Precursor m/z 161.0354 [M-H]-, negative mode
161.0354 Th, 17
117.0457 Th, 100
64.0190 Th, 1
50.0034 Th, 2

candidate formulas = C8H6N2O2 (-1.5 ppm)
formula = C8H6N2O2
groups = carboxylic acid, pyridine
smiles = O=C(O)c1c[nH]c2cccnc12
instrument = Orbitrap ID-X, MSn scans merged into one pseudo-MS2
collision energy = stepped or merged NCE 20/30/40/60
